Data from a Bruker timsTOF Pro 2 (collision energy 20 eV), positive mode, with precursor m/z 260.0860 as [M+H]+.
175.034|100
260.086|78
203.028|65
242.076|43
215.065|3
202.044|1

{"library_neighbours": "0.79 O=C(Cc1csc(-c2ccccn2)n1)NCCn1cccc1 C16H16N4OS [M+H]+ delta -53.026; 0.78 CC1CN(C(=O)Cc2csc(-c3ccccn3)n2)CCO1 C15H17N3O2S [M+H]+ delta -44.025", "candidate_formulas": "C13H13N3OS (+3.1 ppm), C10H11F6N (-3.3 ppm), C7H16Cl2FN5 (+7.9 ppm); 26 CHNOPSFCl formulas within 10 ppm", "formula": "C13H13N3OS", "smiles": "C=CCNC(=O)Cc1csc(-c2ccccn2)n1", "name": "N-(prop-2-en-1-yl)-2-[2-(pyridin-2-yl)-1,3-thiazol-4-yl]acetamide"}
